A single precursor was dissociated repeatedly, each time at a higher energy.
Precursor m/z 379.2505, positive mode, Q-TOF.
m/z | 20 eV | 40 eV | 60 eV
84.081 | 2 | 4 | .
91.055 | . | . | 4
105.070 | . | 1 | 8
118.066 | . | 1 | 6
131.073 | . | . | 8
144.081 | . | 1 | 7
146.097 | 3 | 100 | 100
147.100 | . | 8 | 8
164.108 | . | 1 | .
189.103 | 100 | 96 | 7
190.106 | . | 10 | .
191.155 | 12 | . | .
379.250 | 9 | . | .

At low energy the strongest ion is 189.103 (C11H13N2O+), but at high energy 146.097 (C10H12N+) outgrows it.
Adduct	[M+H]+
Formula	C23H30N4O
Smiles	Cc1cccc(NC2CCN(C(=O)NCc3ccc4c(n3)CCCC4)CC2)c1
Name	4-[(3-methylphenyl)amino]-N-[(5,6,7,8-tetrahydroquinolin-2-yl)methyl]piperidine-1-carboxamide
